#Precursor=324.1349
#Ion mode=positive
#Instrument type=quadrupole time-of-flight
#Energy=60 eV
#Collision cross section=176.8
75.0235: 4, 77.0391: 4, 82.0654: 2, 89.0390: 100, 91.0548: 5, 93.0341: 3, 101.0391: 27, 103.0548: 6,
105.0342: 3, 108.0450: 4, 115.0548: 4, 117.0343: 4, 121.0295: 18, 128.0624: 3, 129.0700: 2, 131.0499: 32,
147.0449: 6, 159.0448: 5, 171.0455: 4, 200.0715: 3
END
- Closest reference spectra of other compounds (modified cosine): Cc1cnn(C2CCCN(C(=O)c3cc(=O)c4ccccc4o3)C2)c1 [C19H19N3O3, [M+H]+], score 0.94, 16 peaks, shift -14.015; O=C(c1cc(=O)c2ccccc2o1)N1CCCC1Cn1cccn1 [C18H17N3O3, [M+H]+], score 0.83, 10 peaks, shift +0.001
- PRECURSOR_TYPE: [M+H]+
- Calculate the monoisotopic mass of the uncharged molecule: 323.1270
- Formula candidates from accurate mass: C12H22ClF4NO2 (+0.3 ppm), C12H23Cl2N5O (-1.1 ppm), C18H17N3O3 (+2.0 ppm), C10H21N5O5S (+4.0 ppm), C14H21F3NO2P (+4.4 ppm); 42 CHNOPSFCl formulas within 10 ppm
- What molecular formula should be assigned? C18H17N3O3
- What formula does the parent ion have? C18H18N3O3+
- Notable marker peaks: 77.0391 = phenyl
- Write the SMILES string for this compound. O=C(c1cc(=O)c2ccccc2o1)N1CCCC(n2cccn2)C1
